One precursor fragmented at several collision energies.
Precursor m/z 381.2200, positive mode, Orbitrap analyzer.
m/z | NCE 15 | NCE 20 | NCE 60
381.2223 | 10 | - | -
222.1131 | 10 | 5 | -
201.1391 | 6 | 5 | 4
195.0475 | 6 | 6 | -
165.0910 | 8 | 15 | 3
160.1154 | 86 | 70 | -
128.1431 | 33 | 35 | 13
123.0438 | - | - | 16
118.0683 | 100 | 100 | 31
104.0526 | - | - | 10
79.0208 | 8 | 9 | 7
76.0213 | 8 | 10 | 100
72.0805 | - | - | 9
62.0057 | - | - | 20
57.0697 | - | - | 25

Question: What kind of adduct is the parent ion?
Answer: [M+H]+
Question: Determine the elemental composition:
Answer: C20H32N2O3S
Question: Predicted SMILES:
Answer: N(CCCC)(CCCC)SN(C)C(=O)Oc1cccc2c1OC(C)(C)C2
Question: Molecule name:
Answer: Carbosulfan
